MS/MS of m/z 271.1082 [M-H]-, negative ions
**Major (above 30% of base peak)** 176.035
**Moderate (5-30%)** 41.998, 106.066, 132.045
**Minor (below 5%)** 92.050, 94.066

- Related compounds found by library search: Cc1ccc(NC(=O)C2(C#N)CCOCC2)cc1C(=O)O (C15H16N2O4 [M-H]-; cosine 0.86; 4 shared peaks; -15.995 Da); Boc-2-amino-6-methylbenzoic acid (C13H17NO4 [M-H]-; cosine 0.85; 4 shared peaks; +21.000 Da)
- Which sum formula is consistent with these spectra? C15H16N2O3
- Write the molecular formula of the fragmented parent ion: C15H15N2O3-
- Which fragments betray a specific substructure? 41.998 = cyanate
- In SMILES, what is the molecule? c1c(C(=O)O)ccc(C)c1NC(=O)C1(C#N)CCCC1
- Which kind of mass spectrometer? Orbitrap ID-X
- Which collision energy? NCE 30%
